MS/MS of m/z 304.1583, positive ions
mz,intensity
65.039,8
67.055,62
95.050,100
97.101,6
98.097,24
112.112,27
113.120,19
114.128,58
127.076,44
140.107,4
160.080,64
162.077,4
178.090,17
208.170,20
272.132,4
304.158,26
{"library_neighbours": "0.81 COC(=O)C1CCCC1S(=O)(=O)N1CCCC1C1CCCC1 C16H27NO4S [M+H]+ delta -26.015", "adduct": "[M+H]+", "formula": "C14H25NO4S", "fragments": "160.080 C7H14NOS+, 95.050 C6H7O+, 67.055 C5H7+", "groups": "ester; methoxy; sulfonamide; piperidine", "smiles": "COC(=O)C1CCCC1S(=O)(=O)N1CC(C)CC(C)C1", "name": "methyl 2-[(3,5-dimethylpiperidin-1-yl)sulfonyl]cyclopentane-1-carboxylate", "instrument": "Bruker timsTOF Pro 2", "collision_energy": "stepped 20/40/60 eV", "ccs": "165.7"}
